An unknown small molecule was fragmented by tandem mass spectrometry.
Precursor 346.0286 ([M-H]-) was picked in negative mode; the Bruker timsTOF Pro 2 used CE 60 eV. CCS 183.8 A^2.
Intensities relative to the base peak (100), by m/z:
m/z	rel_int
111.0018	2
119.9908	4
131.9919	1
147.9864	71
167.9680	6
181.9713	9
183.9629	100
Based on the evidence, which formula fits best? C13H10ClN7OS
Report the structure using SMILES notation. Cn1nnnc1Sc1ccc(Cl)cc1NC(=O)c1cnccn1
